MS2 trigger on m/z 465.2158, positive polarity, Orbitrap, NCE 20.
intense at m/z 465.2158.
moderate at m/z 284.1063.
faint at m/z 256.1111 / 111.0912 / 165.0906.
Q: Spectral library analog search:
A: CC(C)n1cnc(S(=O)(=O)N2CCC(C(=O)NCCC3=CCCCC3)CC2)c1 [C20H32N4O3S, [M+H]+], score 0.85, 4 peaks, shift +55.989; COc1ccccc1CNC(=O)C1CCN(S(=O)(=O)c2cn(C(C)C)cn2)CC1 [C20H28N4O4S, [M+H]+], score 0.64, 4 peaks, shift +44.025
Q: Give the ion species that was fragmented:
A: [M+H]+
Q: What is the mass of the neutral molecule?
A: 464.2093
Q: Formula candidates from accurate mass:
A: C24H33ClN2O5 (+1.6 ppm), C22H32N4O5S (-1.8 ppm), C30H28N2O3 (-3.2 ppm); 108 CHNOPSFCl formulas within 5 ppm
Q: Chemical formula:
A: C22H32N4O5S
Q: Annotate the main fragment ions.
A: 284.1063 C12H18N3O3S+, 256.1111 C11H18N3O2S+
Q: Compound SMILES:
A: COc1ccc(CCNC(=O)C2CCN(S(=O)(=O)c3cn(C(C)C)cn3)CC2)cc1OC
Q: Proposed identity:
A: N-[2-(3,4-DIMETHOXYPHENYL)ETHYL]-1-{[1-(PROPAN-2-YL)-1H-IMIDAZOL-4-YL]SULFONYL}PIPERIDINE-4-CARBOXAMIDE
